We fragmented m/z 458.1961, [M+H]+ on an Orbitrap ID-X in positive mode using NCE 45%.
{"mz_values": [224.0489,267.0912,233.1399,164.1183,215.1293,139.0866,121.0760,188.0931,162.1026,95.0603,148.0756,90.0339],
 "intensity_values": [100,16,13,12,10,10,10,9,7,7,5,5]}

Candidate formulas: C18H25F2N7O5 (+0.7 ppm), C21H27N7O3S (-1.7 ppm), C15H29ClF5N5O3 (+2.0 ppm), C16H31N3O12 (-4.3 ppm); 88 CHNOPSFCl formulas within 5 ppm. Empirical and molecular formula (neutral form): C21H27N7O3S. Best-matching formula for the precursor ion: C21H28N7O3S+. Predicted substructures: amide; sulfonamide; benzene ring; pyridine; piperazine. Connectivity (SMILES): CC(C)n1nnc2cc(S(=O)(=O)N(C)CC(=O)N3CCN(c4ccccn4)CC3)ccc21.
